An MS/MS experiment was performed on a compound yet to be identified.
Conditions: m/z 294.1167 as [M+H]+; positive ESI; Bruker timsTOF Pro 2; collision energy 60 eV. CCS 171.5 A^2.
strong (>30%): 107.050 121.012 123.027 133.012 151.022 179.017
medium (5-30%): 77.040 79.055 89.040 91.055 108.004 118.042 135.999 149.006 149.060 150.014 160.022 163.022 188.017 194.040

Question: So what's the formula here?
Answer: C15H19NO3S
Question: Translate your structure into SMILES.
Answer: COc1ccc(-c2csc(COC(C)C)n2)cc1OC
